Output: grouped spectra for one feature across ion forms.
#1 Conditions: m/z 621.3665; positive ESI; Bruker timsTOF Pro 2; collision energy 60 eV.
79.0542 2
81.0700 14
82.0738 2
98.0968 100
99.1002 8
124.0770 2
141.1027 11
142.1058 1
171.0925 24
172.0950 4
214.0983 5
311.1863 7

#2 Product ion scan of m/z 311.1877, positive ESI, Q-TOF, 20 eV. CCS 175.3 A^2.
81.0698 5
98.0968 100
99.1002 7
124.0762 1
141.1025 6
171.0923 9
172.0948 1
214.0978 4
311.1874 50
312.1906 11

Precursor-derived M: 310.1796 from 621.3665 as [2M+H]+; 310.1804 from 311.1877 as [M+H]+.
Predicted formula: C18H22N4O. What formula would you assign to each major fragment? from the [2M+H]+ precursor, 311.1863 C18H23N4O+; 171.0925 C11H11N2+; 141.1027 C7H13N2O+; 98.0968 C6H12N+; 81.0700 C6H9+. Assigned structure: n1(-c2cccc(C(C)NC(=O)N3CC4CCC3C4)c2)cccn1. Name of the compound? N-{1-[3-(1H-pyrazol-1-yl)phenyl]ethyl}-2-azabicyclo[2.2.1]heptane-2-carboxamide.
